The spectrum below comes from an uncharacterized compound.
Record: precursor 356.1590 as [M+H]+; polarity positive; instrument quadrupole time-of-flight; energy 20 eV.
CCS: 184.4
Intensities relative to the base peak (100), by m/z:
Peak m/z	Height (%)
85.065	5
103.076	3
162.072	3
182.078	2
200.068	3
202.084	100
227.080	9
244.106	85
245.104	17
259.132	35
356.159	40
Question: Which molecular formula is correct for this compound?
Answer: C17H20F3N3O2
Question: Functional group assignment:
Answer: aniline nitrogen; benzene ring; trifluoromethyl
Question: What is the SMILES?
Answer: FC(F)(F)CCc1ccccc1NCc1noc(C2CCOCC2)n1
